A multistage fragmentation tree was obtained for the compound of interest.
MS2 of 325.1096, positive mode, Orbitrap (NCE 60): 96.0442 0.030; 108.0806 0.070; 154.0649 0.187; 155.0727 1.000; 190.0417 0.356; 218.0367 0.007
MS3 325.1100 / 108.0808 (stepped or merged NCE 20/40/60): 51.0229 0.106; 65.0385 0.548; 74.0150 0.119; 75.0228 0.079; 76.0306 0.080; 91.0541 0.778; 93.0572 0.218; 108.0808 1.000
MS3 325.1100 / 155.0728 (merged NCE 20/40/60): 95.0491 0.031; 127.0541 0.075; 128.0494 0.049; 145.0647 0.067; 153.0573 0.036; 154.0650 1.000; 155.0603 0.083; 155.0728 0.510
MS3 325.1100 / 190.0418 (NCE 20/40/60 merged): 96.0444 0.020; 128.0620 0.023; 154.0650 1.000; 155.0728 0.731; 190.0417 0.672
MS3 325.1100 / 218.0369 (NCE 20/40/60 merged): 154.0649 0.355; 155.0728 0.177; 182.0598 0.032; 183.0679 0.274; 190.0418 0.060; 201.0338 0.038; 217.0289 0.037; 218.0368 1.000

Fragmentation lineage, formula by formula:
C19H18ClN2O+, minus C12H8ClNO gives C7H10N+
C19H18ClN2O+, minus C8H9ClNO gives C11H9N+
C19H18ClN2O+, minus C8H9NO gives C11H9ClN+
C19H18ClN2O+, minus C7H9N gives C12H9ClNO+
Ionized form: [M+H]+
Predicted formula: C19H17ClN2O
What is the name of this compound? 2-[1-(4-chlorophenyl)-1H-pyrrol-2-yl]-N-(2-methylphenyl)acetamide
SMILES: Cc1ccccc1NC(=O)Cc1cccn1-c1ccc(Cl)cc1
